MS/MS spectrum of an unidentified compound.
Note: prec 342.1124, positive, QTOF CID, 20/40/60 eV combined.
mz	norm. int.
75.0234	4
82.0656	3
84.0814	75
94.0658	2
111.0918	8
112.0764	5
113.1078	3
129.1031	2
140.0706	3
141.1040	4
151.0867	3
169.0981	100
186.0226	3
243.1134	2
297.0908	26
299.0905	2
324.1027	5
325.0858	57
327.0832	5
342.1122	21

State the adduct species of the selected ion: [M+H]+. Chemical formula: C14H19N3O5S. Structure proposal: NS(=O)(=O)c1ccc(OCC(=O)NC2CCCCNC2=O)cc1.
